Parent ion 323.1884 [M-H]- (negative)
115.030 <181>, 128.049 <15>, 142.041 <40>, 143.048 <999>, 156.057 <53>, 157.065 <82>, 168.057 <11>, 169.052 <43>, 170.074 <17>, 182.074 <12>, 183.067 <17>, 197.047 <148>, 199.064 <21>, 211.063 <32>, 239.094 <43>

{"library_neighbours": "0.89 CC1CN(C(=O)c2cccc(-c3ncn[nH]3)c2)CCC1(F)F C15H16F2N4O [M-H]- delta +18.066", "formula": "C19H24N4O", "groups": "amide, benzene ring", "smiles": "O=C(c1cccc(-c2ncn[nH]2)c1)N(CC1CCCCC1)C1CC1", "instrument": "Bruker timsTOF Pro 2", "collision_energy": "60 eV", "ccs": "188.4"}
